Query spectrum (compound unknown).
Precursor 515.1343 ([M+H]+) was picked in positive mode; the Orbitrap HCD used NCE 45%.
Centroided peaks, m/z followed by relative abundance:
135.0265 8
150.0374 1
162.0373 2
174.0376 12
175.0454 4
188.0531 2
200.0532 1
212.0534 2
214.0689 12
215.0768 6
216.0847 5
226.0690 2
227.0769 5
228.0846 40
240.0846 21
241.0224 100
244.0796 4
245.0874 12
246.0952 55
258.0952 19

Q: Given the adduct [M+H]+, what is the neutral mass? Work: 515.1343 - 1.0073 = 514.1270 Da.
Tolerance 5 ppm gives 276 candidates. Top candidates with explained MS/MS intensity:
C22H22N6O7S -0.1 ppm, 100%
C16H21F3N6O10 -0.2 ppm, 100%
C25H21F3N4O3S -3.2 ppm, 100%
The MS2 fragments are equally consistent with C25H21F3N4O3S and with C22H22N6O7S; C25H21F3N4O3S is the formula (-3.2 ppm, RDBE 16).
Formulas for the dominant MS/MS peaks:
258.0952 C15H16NOS+, loss of C10H6F3N3O2
246.0952 C14H16NOS+, loss of C11H6F3N3O2
244.0796 C14H14NOS+, loss of C11H8F3N3O2
241.0224 C10H4F3N2O2+, loss of C15H18N2OS
Which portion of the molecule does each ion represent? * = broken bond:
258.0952 *CC1(c2nc(-c3ccccc3)cs2)CCOCC1
246.0952 *C1(c2nc(-c3ccccc3)cs2)CCOCC1
244.0796 *C1(c2nc(-c3ccccc3)cs2)CCOCC1
241.0224 *C(=O)c1cccc(-c2noc(C(F)(F)F)n2)c1
Final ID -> C1COCCC1(CNC(=O)c1cccc(-c2noc(C(F)(F)F)n2)c1)c1nc(-c2ccccc2)cs1 | C25H21F3N4O3S
Likely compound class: Organoheterocyclic compounds > Azoles > Oxadiazoles
